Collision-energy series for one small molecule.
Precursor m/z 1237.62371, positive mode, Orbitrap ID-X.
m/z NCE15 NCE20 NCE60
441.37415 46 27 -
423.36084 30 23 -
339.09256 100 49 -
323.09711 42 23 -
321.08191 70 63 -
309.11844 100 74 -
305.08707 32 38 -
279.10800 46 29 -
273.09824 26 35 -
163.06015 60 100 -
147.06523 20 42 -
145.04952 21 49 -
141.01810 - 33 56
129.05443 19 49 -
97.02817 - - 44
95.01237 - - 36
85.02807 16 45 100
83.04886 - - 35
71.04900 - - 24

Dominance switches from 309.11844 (C12H21O9+) to 85.02807 (C4H5O2+) across the collision energy range.
Ionization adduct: [M+H]+. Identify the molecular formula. C59H96O27. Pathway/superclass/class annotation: Terpenoids / Triterpenoids / Oleanane triterpenoids. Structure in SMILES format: CC1OC(OC2C(OC3C(O)C(C(=O)O)OC(OC4CCC5(C)C(CCC6(C)C5CCC57OCC8(CCC(C)(C)CC85)C(O)CC67C)C4(C)C)C3OC3OC(CO)C(OC4OCC(O)C(O)C4O)C(O)C3O)OC(CO)C(O)C2O)C(O)C(O)C1O. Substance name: Primulic acid 2.
